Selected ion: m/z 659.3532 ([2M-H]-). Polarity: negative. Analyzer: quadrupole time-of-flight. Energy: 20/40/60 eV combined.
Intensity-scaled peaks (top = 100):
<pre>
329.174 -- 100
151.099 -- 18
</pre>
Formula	C16H22N6O2
Fragments	329.174 C16H21N6O2-; 151.099 C7H11N4-
Smiles	Cc1nc(C2CCN(C(=O)c3c[nH]nc3C3CCOCC3)C2)n[nH]1
